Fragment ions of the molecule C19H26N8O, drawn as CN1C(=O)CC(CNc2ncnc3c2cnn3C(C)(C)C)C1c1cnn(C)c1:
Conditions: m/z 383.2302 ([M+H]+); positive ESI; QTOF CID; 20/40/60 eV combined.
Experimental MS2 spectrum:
148.063 100
383.231 71
327.168 64
192.114 29
180.114 22
95.061 21
161.072 16
121.076 16
204.125 14
133.077 13
110.060 11
135.092 10
CCS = 200.2
